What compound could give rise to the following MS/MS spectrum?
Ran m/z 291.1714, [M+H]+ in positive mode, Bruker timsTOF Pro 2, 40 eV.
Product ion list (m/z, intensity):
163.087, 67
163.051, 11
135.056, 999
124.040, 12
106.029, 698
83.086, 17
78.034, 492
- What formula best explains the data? C16H22N2O3
- In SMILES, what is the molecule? CCOC(=O)CN(C(=O)c1ccccn1)C1CCCCC1
- What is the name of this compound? ethyl 2-[N-cyclohexyl-1-(pyridin-2-yl)formamido]acetate
